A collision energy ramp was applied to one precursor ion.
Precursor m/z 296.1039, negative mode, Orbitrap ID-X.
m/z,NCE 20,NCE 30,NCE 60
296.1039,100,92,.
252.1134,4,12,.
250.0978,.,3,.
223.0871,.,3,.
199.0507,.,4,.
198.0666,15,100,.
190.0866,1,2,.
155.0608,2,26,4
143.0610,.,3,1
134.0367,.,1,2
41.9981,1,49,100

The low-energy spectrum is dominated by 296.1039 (C16H14N3O3-), the high-energy spectrum by 41.9981 (CNO-).
adduct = [M-H]-
formula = C16H15N3O3
smiles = O=C(NCC1(C(=O)O)CC1)c1ccc(-c2ccccn2)nc1
